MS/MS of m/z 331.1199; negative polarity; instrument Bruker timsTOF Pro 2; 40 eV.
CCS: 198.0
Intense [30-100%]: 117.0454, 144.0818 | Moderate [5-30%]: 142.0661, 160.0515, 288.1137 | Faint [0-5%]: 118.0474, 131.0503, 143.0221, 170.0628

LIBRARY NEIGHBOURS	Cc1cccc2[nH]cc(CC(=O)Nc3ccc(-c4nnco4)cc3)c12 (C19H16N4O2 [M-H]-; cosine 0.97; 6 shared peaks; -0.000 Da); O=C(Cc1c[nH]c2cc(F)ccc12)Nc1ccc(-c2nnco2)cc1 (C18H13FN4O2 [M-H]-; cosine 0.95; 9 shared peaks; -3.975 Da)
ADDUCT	[M-H]-
CANDIDATE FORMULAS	C19H16N4O2 (-0.4 ppm), C12H26Cl2N2O4 (+0.6 ppm), C13H18F2N4O4 (-7.3 ppm); 63 CHNOPSFCl formulas within 10 ppm
FORMULA	C19H16N4O2
FRAGMENTS	144.0818 C10H10N-, 142.0661 C10H8N-, 117.0454 C7H5N2-
SMILES	Cc1ccc2c(CC(=O)Nc3ccc(-c4nnco4)cc3)c[nH]c2c1
